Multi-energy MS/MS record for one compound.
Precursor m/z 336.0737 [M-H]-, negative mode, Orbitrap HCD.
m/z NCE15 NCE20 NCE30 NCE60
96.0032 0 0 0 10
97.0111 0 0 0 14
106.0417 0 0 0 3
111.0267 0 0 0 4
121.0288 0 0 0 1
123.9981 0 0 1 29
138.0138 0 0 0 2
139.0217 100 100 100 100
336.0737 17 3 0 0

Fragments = 139.0217 C7H7OS-, 123.9981 C6H4OS-, 97.0111 C5H5S-
Formula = C16H19NO3S2
Smiles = CC(=O)c1ccc(CCNS(=O)(=O)Cc2cccc(C)c2)s1
Name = N-(2-(5-acetylthiophen-2-yl)ethyl)-1-(m-tolyl)methanesulfonamide
